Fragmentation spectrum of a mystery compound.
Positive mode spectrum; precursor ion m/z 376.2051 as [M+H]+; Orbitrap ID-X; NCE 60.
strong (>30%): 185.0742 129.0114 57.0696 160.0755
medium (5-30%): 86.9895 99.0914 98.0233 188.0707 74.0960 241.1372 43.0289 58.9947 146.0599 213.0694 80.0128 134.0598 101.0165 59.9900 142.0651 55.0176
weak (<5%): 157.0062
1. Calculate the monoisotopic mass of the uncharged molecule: 375.1980
2. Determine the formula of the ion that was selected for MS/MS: C20H30N3O2S+
3. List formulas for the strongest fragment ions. 185.0742 C8H13N2OS+; 160.0755 C10H10NO+; 99.0914 C5H11N2+; 86.9895 C3H3OS+; 57.0696 C4H9+
4. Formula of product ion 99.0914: C5H11N2+
5. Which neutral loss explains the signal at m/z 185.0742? C12H17NO
6. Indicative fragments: 57.0696 = butyl cation
7. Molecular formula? C20H29N3O2S
8. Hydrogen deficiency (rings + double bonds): 8
9. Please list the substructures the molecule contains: amide; lactam; thioether; benzene ring
10. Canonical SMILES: Cc1cccc(NC(=O)CC2SC(=NCCCC)N(CCCC)C2=O)c1
11. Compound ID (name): 2-[3-butyl-2-(butylimino)-4-oxo-1,3-thiazolidin-5-yl]-N-(3-methylphenyl)acetamide
